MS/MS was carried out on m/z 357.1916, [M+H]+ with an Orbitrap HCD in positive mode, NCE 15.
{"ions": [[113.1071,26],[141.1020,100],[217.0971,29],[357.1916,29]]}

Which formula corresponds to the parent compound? C19H24N4O3. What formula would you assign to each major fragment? 217.0971 C12H13N2O2+, 141.1020 C7H13N2O+, 113.1071 C6H13N2+. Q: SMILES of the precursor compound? C1CN(C(=O)NC2CCN(Cc3ccccc3)C2=O)CC(=O)N1C1CC1.
